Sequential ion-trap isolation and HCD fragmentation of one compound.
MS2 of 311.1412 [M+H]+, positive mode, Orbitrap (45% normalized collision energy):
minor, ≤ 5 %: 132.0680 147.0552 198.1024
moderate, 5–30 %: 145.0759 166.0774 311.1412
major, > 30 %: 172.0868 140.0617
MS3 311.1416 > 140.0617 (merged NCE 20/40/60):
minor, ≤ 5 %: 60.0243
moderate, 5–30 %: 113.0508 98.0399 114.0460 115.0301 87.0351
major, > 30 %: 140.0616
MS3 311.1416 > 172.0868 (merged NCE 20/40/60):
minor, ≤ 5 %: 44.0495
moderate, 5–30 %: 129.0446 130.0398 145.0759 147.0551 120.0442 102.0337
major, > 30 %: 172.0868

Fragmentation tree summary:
C16H16FN6+ -(C10H9N3)-> C6H7FN3+
C16H16FN6+ -(C6H6FN3)-> C10H10N3+
1. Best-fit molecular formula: C16H15FN6
2. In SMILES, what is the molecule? c1nc(N2CCN(c3cnc4ccccc4n3)CC2)ncc1F
3. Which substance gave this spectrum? 2-[4-(5-Fluoropyrimidin-2-yl)piperazin-1-yl]quinoxaline
